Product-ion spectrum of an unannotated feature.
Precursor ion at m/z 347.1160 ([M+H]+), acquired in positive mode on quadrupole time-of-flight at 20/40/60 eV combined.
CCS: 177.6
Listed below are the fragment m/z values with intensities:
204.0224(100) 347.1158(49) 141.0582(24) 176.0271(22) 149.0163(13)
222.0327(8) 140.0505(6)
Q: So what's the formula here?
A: C18H19ClN2O3
Q: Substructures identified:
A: carboxylic acid, amide, benzene ring, pyridine, piperidine, aryl chloride
Q: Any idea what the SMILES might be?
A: Cc1ccc2cc(Cl)cc(C(=O)N3CC(C(=O)O)CCC3C)c2n1
